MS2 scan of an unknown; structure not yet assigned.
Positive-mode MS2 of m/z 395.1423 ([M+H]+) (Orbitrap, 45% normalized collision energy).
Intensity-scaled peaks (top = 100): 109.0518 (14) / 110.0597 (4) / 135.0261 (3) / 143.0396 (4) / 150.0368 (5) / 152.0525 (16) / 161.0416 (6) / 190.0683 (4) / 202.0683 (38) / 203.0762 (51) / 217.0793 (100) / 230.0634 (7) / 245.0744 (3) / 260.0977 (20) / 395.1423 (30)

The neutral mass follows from [M+H]+ as 395.1423 - 1.0073 = 394.1350 Da.
Elemental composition C22H22N2O3S (-0.2 ppm, RDBE 13), picked from 74 formulas within 5 ppm.
The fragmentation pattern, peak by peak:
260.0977 C14H16N2OS+, loss of C8H7O2
230.0634 C13H12NOS+, loss of C9H11NO2
217.0793 C12H13N2S+, loss of C10H10O3
203.0762 C12H13NS+, loss of C10H10NO3
202.0683 C12H12NS+, loss of C10H11NO3
Annotated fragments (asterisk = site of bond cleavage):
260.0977 *CC(=O)NCc1sc(-c2ccccc2C)nc1C
217.0793 *NCc1sc(-c2ccccc2C)nc1C
203.0762 *Cc1sc(-c2ccccc2C)nc1C
202.0683 *Cc1sc(-c2ccccc2C)nc1C
Candidate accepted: CC(=O)c1ccc(OCC(=O)NCc2sc(-c3ccccc3C)nc2C)cc1, C22H22N2O3S.
